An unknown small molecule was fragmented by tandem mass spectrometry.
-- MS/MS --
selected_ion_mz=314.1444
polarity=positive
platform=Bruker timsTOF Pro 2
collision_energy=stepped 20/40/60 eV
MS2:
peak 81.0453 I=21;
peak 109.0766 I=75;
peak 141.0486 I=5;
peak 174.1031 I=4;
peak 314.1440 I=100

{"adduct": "[M+H]+", "neutral_mass": "313.1361", "precursor_ion": "C16H20N5S+", "fragments": "174.1031 C10H12N3+; 141.0486 C6H9N2S+; 109.0766 C6H9N2+; 81.0453 C4H5N2+", "formula": "C16H19N5S", "rdbe": "10", "groups": "thioether, benzene ring, imidazole", "smiles": "CCc1ccc(-c2nnc(SCc3nccn3CC)[nH]2)cc1"}
